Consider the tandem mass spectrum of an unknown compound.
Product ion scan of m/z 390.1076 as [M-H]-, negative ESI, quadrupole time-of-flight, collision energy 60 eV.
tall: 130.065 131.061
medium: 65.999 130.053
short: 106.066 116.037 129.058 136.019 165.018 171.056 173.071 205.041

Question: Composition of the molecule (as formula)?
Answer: C19H16F3N3O3
Question: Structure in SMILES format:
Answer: Cc1ccc(-n2[nH]c(C(=O)NCc3ccc(OC(F)F)c(F)c3)cc2=O)cc1
